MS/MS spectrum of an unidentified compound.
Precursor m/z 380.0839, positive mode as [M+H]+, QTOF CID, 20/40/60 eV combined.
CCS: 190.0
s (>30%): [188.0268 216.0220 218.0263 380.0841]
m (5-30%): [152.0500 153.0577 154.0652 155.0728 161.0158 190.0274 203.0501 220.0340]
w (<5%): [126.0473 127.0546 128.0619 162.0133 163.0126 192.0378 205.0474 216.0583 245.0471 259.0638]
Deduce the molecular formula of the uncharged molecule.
C17H18ClN3O3S
Best-matching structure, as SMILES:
c1cc(Cl)ccc1-c1cncc(C(=O)N2CCC(NS(C)(=O)=O)C2)c1
